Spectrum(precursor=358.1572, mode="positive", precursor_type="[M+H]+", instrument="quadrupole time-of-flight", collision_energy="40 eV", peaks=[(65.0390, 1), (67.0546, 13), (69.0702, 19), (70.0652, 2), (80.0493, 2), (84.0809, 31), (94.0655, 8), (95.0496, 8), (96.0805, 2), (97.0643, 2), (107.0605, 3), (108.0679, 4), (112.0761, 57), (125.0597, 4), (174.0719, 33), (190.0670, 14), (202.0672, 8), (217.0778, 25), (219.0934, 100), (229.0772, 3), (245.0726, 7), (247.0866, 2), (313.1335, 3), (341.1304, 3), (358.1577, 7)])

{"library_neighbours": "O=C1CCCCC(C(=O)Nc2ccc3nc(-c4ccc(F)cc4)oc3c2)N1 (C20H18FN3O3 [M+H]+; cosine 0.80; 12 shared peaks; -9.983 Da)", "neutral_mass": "357.1489", "candidate_formulas": "C21H24ClNO2 (+1.0 ppm), C19H20FN3O3 (+3.0 ppm), C14H20F5N3O2 (+6.6 ppm); 67 CHNOPSFCl formulas within 10 ppm", "formula": "C19H20FN3O3", "precursor_ion": "C19H21FN3O3+", "fragments": "219.0934 C12H12FN2O+; 217.0778 C12H10FN2O+; 190.0670 C11H9FNO+; 174.0719 C11H9FN+; 112.0761 C6H10NO+; 84.0809 C5H10N+; 69.0702 C5H9+; 67.0546 C5H7+", "rdbe": "11", "smiles": "O=C1CCCCC(C(=O)NCc2ccnc(Oc3ccc(F)cc3)c2)N1"}
